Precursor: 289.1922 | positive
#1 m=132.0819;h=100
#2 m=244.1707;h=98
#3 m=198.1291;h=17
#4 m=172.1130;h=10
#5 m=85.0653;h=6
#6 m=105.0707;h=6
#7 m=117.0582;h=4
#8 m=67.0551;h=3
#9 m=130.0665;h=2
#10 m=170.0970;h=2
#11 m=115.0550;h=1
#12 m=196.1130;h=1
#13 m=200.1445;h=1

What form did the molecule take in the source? [M+H]+. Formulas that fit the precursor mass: C15H29O3P (-1.8 ppm), C16H29ClO2 (-2.4 ppm), C17H24N2O2 (+4.0 ppm), C7H22F2N8O2 (+5.4 ppm); 13 CHNOPSFCl formulas within 10 ppm. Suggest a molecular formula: C17H24N2O2. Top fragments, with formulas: 244.1707 C16H22NO+, 198.1291 C14H16N+, 132.0819 C9H10N+. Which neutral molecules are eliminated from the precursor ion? CH3NO (formamide (or NH3 + CO)) to 244.1707. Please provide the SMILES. C1C(CN2CCc3ccccc3C2C(N)=O)CC1OCC. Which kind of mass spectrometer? Bruker timsTOF Pro 2. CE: 40 eV.
